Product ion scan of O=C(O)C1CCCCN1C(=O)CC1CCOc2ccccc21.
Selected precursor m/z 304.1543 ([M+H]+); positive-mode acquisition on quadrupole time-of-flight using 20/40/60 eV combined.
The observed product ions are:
77.0394 5
79.0547 4
84.0815 46
103.0552 6
105.0703 45
130.0867 100
131.0499 14
133.0654 74
258.1493 7
286.1437 5
304.1542 11
